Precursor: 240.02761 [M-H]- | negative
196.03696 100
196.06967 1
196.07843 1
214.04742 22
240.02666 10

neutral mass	241.0351
candidate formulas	C11H6F3NO2 (-0.7 ppm), C9H11N3OS2 (+2.2 ppm), C8H13ClFNO2S (+3.9 ppm), C7H13FNO3PS (+4.6 ppm); 11 CHNOPSFCl formulas within 5 ppm
formula	C11H6F3NO2
smiles	O=C(O)c1cncc2c(C(F)(F)F)cccc12
instrument	Orbitrap ID-X
collision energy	NCE 20%
